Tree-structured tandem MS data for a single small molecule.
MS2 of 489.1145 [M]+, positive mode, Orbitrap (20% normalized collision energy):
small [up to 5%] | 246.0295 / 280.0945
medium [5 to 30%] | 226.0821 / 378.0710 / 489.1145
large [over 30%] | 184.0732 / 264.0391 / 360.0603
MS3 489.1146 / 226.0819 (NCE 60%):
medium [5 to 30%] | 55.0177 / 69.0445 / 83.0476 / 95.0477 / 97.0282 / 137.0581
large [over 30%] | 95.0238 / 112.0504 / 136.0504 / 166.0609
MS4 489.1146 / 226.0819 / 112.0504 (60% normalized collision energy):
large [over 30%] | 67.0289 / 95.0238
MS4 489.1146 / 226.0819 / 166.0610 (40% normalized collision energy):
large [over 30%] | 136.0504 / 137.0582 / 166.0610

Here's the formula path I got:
C14H27N4O11P2+, minus C5H15NO7P2 gives C9H12N3O4+, minus C5H6O3 gives C4H6N3O+
C14H27N4O11P2+, minus C5H15NO7P2 gives C9H12N3O4+, minus C2H4O2 gives C7H8N3O2+
1. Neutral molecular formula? C14H27N4O11P2+
2. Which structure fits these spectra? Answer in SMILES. C[N+](C)(C)CCOP(=O)(O)OP(=O)(O)OCC1OC(n2ccc(N)nc2=O)C(O)C1O
3. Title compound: CDP-choline
4. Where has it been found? Homo sapiens, Caenorhabditis elegans
